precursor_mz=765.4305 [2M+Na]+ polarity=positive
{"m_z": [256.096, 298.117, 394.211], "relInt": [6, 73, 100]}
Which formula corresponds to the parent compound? C21H29N3O3. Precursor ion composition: C42H58N6NaO6+. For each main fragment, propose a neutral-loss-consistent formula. 394.211 C21H29N3NaO3+, 298.117 C14H17N3NaO3+. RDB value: 9. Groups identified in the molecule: amide, piperidine, furan. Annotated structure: Cc1occc1C(=O)N1CCCC(Cc2nc(C3CCCCCC3)no2)C1. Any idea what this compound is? 3-[(3-cycloheptyl-1,2,4-oxadiazol-5-yl)methyl]-1-(2-methylfuran-3-carbonyl)piperidine. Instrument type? Bruker timsTOF Pro 2. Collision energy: 60 eV. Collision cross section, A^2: 269.7.
